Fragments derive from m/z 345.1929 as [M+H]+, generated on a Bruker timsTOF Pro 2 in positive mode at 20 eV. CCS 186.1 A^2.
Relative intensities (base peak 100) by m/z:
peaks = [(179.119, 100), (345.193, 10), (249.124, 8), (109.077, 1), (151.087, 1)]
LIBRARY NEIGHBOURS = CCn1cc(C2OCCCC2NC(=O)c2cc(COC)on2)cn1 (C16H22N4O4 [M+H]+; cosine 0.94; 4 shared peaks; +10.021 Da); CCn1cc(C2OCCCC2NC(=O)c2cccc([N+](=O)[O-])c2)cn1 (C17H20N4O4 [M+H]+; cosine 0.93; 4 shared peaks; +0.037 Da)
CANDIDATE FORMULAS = C18H24N4O3 (+2.3 ppm), C16H26F2N4S (+2.9 ppm), C10H29ClN8OS (-5.0 ppm); 41 CHNOPSFCl formulas within 10 ppm
FORMULA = C18H24N4O3
PRECURSOR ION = C18H25N4O3+
FRAGMENTS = 249.124 C13H17N2O3+; 179.119 C10H15N2O+
SMILES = CCn1cc(C2OCCCC2NC(=O)c2noc3c2CCCC3)cn1
